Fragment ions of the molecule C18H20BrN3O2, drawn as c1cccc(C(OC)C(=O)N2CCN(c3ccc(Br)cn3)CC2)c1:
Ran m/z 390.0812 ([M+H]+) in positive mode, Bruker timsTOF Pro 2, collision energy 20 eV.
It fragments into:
240.0134 <39> [C9H11BrN3+]
330.0603 <100> [C16H17BrN3+]
358.0555 <91> [C17H17BrN3O+]
CCS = 177.8
